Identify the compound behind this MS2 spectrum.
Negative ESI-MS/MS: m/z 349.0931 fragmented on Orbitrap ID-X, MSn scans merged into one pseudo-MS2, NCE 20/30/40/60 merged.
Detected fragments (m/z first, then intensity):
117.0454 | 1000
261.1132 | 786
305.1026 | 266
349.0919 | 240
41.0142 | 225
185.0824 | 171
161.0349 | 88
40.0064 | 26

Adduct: [M-H]-
Formula: C18H14N4O4
Smiles: O=C(O)c1ccc(Nc2nccc(Nc3cccc(C(=O)O)c3)n2)cc1
